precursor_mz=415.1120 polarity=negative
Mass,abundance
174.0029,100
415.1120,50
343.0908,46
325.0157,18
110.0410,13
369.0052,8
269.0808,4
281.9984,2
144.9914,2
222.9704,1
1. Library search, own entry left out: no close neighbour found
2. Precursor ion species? [M-H]-
3. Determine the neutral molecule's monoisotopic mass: 416.1206
4. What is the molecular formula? C21H21FN2O4S
5. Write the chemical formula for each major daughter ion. 174.0029 C6H5FNO2S-
6. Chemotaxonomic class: Organoheterocyclic compounds > Indoles and derivatives > Carbazoles
7. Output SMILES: O=C(O)CCn1c2c(c3ccccc31)CC(NS(=O)(=O)c1ccc(F)cc1)CC2
8. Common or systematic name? Ramatroban
9. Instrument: Orbitrap ID-X
10. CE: NCE 20/30/60 merged
